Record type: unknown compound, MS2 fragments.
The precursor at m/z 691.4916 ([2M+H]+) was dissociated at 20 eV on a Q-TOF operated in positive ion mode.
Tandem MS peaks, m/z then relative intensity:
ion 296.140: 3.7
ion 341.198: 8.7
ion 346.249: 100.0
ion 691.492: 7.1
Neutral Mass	345.2416
Precursor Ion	C40H63N6O4+
Fragments	346.249 C20H32N3O2+
Formula	C20H31N3O2
Rdbe	7
Groups	amide; lactam; aniline nitrogen; benzene ring
Smiles	CN(C)C(=O)Cc1ccc(NC2CCCN(CC(C)(C)C)C2=O)cc1
